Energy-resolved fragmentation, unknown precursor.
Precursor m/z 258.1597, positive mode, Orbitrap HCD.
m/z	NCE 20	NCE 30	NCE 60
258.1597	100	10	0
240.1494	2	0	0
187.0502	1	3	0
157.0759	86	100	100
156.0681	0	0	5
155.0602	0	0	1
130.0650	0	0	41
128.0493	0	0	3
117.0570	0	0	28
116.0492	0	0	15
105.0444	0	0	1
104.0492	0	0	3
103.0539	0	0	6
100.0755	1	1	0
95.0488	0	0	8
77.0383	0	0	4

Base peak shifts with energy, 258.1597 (C15H20N3O+) first, then 157.0759 (C10H9N2+) at the top of the ramp.
Ionized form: [M+H]+. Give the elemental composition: C15H19N3O. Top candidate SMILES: OC1CCN(Cc2ccn(-c3ccccc3)n2)CC1.
